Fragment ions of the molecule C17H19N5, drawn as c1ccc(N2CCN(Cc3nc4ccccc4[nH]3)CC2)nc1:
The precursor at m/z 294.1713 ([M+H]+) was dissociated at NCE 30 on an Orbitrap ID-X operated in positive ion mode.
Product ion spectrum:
**Large (above 30% of base peak)** 121.0760 [C7H9N2+], 176.1182 [C10H14N3+]
**Medium (5-30%)** 131.0603 [C8H7N2+], 147.0916 [C9H11N2+], 164.1182 [C9H14N3+], 294.1716 [C17H20N5+]
**Small (below 5%)** 82.0651 [C5H8N+], 95.0603 [C5H7N2+]
